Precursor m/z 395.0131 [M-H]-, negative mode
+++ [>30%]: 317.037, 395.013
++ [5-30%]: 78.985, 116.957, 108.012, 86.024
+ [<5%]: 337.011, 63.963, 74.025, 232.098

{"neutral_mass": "396.0217", "candidate_formulas": "C21H6FN4O2P (-2.2 ppm), C13H17ClN2O6S2 (-3.2 ppm), C15H16F3O3PS2 (-6.8 ppm); 243 CHNOPSFCl formulas within 10 ppm", "formula": "C13H17ClN2O6S2", "fragments": "317.037 C12H14ClN2O4S-, 116.957 C4H2ClS-, 78.985 CH3O2S-", "smiles": "CS(=O)(=O)N(CC(=O)O)CC1CN(C(=O)c2sccc2Cl)CCO1", "instrument": "Bruker timsTOF Pro 2", "collision_energy": "stepped 20/40/60 eV", "ccs": "190.2"}
